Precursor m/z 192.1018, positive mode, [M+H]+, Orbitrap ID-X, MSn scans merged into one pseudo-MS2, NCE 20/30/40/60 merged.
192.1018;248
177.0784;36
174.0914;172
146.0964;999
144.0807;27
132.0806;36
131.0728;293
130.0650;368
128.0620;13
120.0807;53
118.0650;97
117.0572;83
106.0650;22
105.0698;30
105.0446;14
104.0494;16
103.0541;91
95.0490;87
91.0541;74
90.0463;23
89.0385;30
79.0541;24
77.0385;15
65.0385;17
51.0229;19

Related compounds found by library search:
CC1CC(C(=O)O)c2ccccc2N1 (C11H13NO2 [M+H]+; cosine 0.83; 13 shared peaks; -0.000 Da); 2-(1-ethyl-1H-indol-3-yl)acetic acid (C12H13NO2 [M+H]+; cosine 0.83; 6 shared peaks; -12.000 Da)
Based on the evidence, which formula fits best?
C11H13NO2
Determine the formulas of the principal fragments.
146.0964 C10H12N+, 131.0728 C9H9N+, 130.0650 C9H8N+
Are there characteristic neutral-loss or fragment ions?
91.0541 = benzyl/tropylium
Substructures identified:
carboxylic acid; aniline nitrogen; benzene ring
What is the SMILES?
CN1CC(C(=O)O)Cc2ccccc21
